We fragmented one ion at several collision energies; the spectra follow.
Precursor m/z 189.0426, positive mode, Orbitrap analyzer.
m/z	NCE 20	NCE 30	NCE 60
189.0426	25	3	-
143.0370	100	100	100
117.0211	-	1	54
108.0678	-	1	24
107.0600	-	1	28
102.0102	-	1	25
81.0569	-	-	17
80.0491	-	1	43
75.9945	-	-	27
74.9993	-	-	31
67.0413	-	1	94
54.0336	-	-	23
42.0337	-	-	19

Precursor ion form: [M+H]+. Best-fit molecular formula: C7H9ClN2O2. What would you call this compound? 2-(4-chloro-3-methyl-1H-pyrazol-1-yl)propanoic acid. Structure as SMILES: Cc1nn(C(C)C(=O)O)cc1Cl.
